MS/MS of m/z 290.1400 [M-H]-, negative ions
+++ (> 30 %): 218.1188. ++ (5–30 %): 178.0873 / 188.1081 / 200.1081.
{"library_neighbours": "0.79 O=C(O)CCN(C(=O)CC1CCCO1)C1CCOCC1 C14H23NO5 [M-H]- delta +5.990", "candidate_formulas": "C16H21NO4 (+0.7 ppm), C14H23F2NOS (+1.5 ppm), C10H22N5O3P (+4.3 ppm); 8 CHNOPSFCl formulas within 5 ppm", "formula": "C16H21NO4", "smiles": "O=C(O)CCN(Cc1ccccc1)C(=O)C1CCOCC1", "instrument": "Orbitrap ID-X", "collision_energy": "NCE 30"}
